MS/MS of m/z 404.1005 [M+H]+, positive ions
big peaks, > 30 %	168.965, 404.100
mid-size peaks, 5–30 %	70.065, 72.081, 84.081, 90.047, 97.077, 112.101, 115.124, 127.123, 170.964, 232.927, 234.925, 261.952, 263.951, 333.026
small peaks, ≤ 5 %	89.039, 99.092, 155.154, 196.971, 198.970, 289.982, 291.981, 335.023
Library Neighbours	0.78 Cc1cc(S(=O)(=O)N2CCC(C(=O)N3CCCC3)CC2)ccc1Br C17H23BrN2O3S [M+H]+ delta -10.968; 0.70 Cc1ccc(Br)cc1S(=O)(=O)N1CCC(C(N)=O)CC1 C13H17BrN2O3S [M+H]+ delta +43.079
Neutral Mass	403.0929
Formula	C16H26BrN3O2S
Rdbe	5
Smiles	CCN1CCN(CCCNS(=O)(=O)c2ccc(Br)c(C)c2)CC1
Instrument	Bruker timsTOF Pro 2
Collision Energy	20/40/60 eV combined
Ccs	187.9
